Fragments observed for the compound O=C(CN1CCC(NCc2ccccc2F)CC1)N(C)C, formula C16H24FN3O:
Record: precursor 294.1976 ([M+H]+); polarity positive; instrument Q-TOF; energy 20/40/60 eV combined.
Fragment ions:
dominant (over 30%): m/z 96.0814 [C6H10N+] 169.1343 [C9H17N2O+] 294.1978 [C16H25FN3O+]
intermediate (5 to 30%): m/z 109.0456 [C7H6F+] 115.0874 [C5H11N2O+] 178.1037 [C11H13FN+] 221.1453 [C13H18FN2+]
minor (up to 5%): m/z 98.0974 [C6H12N+] 124.0764 [C7H10NO+]
CCS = 167.7
